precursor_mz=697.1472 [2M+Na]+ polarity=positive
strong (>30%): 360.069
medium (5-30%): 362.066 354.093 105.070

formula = C16H16FNO4S
precursor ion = C32H32F2N2NaO8S2+
groups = amide, sulfone, benzene ring, furan, aryl fluoride
smiles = O=C(c1ccccc1F)N(Cc1ccco1)C1CCS(=O)(=O)C1
instrument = Bruker timsTOF Pro 2
collision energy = 40 eV
ccs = 250.5
